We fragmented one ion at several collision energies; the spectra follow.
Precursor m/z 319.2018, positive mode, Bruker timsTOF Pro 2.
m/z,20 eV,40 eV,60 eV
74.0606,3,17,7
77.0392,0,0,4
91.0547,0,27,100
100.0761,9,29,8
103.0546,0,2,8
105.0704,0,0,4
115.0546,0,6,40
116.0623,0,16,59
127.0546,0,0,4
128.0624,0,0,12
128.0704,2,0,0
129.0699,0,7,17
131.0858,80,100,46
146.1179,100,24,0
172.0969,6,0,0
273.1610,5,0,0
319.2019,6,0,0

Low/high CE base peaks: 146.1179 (C7H16NO2+) / 91.0547 (C7H7+).
1. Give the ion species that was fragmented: [M+H]+
2. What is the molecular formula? C18H26N2O3
3. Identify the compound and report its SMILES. CCOCC1CN(C(=O)NCc2ccc(C3CC3)cc2)CCO1
4. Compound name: N-[(4-cyclopropylphenyl)methyl]-2-(ethoxymethyl)morpholine-4-carboxamide
